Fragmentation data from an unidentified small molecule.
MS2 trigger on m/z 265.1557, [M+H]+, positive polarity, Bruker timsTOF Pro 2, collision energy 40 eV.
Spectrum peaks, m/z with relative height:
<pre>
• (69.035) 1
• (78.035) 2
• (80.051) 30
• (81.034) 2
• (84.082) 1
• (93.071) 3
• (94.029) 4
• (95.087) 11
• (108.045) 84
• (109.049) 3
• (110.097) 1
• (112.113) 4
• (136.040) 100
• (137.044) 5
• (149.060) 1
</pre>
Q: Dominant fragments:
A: 136.040 C7H6NO2+, 108.045 C6H6NO+, 95.087 C7H11+, 94.029 C5H4NO+, 80.051 C5H6N+
Q: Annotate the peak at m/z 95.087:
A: C7H11+
Q: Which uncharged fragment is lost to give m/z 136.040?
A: C7H15NO
Q: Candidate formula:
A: C14H20N2O3
Q: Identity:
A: [1-(5-cyclopropyl-1,3-oxazole-4-carbonyl)-2-ethylpyrrolidin-2-yl]methanol
Q: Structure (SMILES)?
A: CCC1(CO)CCCN1C(=O)c1ncoc1C1CC1
